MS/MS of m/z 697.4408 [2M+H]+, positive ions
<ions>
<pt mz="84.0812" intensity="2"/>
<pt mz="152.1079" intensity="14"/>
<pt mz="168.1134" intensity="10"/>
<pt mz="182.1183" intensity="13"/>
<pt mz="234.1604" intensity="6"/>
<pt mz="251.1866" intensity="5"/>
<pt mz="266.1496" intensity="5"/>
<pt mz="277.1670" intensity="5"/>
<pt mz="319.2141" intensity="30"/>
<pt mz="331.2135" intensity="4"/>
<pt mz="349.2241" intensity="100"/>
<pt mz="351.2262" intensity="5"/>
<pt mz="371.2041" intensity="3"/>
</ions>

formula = C18H28N4O3
fragments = 349.2241 C18H29N4O3+; 319.2141 C17H27N4O2+; 182.1183 C10H16NO2+; 168.1134 C8H14N3O+; 152.1079 C9H14NO+
groups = amide; piperidine
smiles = CC(C)N(C)c1cnn(C2CCCN(C(=O)C3(C)COC3)C2)c(=O)c1
instrument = Bruker timsTOF Pro 2
collision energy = 60 eV
ccs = 260.3
